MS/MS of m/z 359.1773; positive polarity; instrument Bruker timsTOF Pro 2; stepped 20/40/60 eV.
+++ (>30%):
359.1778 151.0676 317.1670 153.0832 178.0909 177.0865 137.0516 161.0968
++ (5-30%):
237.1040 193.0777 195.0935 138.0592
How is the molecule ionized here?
[M+H]+
Neutral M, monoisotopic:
358.1693
Precursor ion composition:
C20H24FN2O3+
Ion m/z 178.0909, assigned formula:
C10H11FN2+
Identify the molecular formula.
C20H23FN2O3
Determine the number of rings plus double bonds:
10
Detected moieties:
lactam, alcohol, aniline nitrogen, benzene ring, aryl fluoride
Deduced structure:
Cc1ccc(OCC(O)CN2CCC(=O)Nc3cc(F)ccc32)c(C)c1
